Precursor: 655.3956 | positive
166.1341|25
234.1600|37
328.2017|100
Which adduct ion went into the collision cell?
[2M+H]+
MONOISOTOPIC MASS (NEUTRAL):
327.1947
Write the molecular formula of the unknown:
C19H25N3O2
Looking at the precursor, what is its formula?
C38H51N6O4+
Note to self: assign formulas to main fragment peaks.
328.2017 C19H26N3O2+; 234.1600 C13H20N3O+; 166.1341 C9H16N3+
Functional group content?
amide, benzene ring, piperidine, pyrazole
In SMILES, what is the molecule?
c1cccc(OCCCC(=O)N2CCCC(c3cc(C)[nH]n3)C2)c1
Instrument:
Bruker timsTOF Pro 2
Collision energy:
stepped 20/40/60 eV
CCS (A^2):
243.4
